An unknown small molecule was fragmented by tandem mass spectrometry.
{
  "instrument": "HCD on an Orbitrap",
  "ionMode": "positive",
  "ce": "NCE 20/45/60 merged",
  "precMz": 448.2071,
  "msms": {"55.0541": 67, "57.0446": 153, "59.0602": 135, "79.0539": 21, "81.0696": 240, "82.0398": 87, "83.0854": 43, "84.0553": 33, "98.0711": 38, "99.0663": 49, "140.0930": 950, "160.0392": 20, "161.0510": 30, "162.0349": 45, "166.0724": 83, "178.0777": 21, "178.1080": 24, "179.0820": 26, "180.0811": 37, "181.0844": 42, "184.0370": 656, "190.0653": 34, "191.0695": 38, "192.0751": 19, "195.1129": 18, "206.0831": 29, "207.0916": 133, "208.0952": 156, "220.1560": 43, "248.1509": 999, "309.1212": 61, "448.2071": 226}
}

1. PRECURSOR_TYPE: [M+H]+
2. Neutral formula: C21H24F3N7O
3. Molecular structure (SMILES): CNc1nc(C)nc(NC2CCCC(C(=O)NCc3ccc(C#N)cc3C(F)(F)F)C2)n1
